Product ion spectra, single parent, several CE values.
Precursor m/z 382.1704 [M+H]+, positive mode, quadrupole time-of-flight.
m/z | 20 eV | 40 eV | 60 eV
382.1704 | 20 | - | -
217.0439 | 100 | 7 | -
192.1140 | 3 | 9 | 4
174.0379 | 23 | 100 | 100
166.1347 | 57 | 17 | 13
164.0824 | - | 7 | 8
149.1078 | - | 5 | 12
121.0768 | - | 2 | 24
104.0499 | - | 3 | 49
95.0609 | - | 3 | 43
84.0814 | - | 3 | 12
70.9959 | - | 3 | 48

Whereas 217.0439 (C11H9N2OS+) is the most intense fragment under gentle conditions, 174.0379 (C10H8NS+) prevails under harsh ones.
- Which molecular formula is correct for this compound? C20H23N5OS
- Identify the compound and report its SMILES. Cn1nccc1C1CCN(C(=O)NCc2csc(-c3ccccc3)n2)CC1
